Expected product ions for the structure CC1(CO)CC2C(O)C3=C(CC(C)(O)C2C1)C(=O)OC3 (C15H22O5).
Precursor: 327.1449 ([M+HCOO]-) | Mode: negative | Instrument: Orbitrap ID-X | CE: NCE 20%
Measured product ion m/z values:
Tall [30-100%]: m/z 281.138 [C15H21O5-]	44.998 [CHO2-]
Medium [5-30%]: m/z 327.143	237.149 [C14H21O3-]
Short [0-5%]: m/z 263.127 [C15H19O4-]
